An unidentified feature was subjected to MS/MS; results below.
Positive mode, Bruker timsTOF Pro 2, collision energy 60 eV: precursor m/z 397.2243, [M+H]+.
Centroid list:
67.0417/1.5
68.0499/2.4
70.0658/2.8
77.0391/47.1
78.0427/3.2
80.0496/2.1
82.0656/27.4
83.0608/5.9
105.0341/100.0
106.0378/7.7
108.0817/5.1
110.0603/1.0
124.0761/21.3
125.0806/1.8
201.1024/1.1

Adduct [M+H]+ -> M = 397.2243 - 1.0073 = 396.2170 Da
Even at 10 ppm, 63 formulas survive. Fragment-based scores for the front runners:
C19H29FN4O4 -0.7 ppm, 100%
C22H28N4O3 +2.2 ppm, 100%
C12H26F2N10O3 +3.2 ppm, 100%
C16H29N8O2P +4.8 ppm, 100%
C15H25FN10O2 +6.1 ppm, 100%
Rather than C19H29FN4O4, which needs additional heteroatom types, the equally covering C22H28N4O3 is selected (+2.2 ppm, RDBE 11).
Peak-by-peak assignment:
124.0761 C7H10NO+, loss of C15H19N3O2
108.0817 C7H10N+, loss of C15H19N3O3
105.0341 C7H5O+, loss of C15H24N4O2; benzoyl
83.0608 C4H7N2+, loss of C18H22N2O3
82.0656 C5H8N+, loss of C17H21N3O3
77.0391 C6H5+, loss of C16H24N4O3; phenyl
Annotated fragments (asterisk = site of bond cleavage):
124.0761 *C(C)c1c(C)noc1C
105.0341 *C(=O)c1ccccc1
77.0391 *c1ccccc1
Name: N-({4-benzoyl-1,4-diazabicyclo[3.2.1]octan-2-yl}methyl)-2-(3,5-dimethyl-1,2-oxazol-4-yl)propanamide; Formula: C22H28N4O3; SMILES: Cc1noc(C)c1C(C)C(=O)NCC1CN(C(=O)c2ccccc2)C2CCN1C2
Mirror-image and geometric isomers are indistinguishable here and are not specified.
